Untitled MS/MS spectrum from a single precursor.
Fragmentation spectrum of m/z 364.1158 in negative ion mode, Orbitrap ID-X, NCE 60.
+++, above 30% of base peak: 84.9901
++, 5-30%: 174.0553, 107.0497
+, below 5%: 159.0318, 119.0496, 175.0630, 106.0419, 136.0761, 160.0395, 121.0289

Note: [M-H]- assumed; M = 364.1158 + 1.0073 = 365.1231 Da.
Elemental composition C19H18F3NO3 (-2.2 ppm, RDBE 10), picked from 52 formulas within 5 ppm.
Sub-formulas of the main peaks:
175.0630 C10H9NO2-, loss of C9H8F3O
174.0553 C10H8NO2-, loss of C9H9F3O
159.0318 C9H5NO2-, loss of C10H12F3O
136.0761 C8H10NO-, loss of C11H7F3O2
119.0496 C8H7O-, loss of C11H10F3NO2
107.0497 C7H7O-, loss of C12H10F3NO2
106.0419 C7H6O-, loss of C12H11F3NO2
84.9901 CF3O-, loss of C18H17NO2
Interpreted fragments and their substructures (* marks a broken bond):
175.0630 *C(*)C(=O)N(C)Cc1cccc(O)c1
174.0553 *C(*)C(=O)N(C)Cc1cccc(O)c1
136.0761 *N(C)Cc1cccc(O)c1
107.0497 *Cc1cccc(O)c1
Confirmed: CN(Cc1cccc(O)c1)C(=O)C1CC1c1ccccc1OC(F)(F)F (C19H18F3NO3).
